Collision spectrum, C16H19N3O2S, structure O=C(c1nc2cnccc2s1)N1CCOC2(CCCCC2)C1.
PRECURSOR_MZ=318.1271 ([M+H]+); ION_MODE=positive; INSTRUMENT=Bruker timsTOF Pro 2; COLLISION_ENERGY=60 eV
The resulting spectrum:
65.0381 3 C5H5+
67.0543 31 C5H7+
69.0689 5 C5H9+
70.0287 26 C3H4NO+
77.0390 5 C6H5+
78.0336 5 C5H4N+
79.0545 3 C6H7+
80.0618 2 C6H8+
88.0395 10 C3H6NO2+
91.0548 4 C7H7+
93.0700 16 C7H9+
95.0856 100 C7H11+
113.0957 9 C7H13O+
137.0171 43 C6H5N2S+
Ion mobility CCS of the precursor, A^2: 180.0
